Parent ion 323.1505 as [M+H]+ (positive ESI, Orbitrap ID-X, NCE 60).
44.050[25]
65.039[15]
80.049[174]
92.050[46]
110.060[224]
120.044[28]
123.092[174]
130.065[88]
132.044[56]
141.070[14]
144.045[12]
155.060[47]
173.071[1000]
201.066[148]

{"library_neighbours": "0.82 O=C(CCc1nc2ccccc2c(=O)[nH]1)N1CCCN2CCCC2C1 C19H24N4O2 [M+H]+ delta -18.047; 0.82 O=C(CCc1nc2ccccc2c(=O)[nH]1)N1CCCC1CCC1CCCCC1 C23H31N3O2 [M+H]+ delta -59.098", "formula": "C18H18N4O2", "fragments": "201.066 C11H9N2O2+, 173.071 C10H9N2O+, 132.044 C8H6NO+, 123.092 C7H11N2+, 80.049 C5H6N+", "groups": "amide; benzene ring; pyridine; pyrimidine", "smiles": "CN(Cc1ccccn1)C(=O)CCc1nc2ccccc2c(=O)[nH]1"}
